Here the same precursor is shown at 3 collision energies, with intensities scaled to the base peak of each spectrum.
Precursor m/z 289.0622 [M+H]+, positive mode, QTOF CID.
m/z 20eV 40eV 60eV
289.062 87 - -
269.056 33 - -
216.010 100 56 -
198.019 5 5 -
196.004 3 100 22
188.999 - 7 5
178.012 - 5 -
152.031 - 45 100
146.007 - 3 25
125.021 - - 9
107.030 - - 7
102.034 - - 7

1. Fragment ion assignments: 269.056 C12H11F2N2OS+; 216.010 C9H5F3NS+
2. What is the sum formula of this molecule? C12H11F3N2OS
3. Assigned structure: CCNC(=O)CSc1ccc(C#N)c(C(F)(F)F)c1
4. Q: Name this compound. 2-{[4-cyano-3-(trifluoromethyl)phenyl]sulfanyl}-N-ethylacetamide
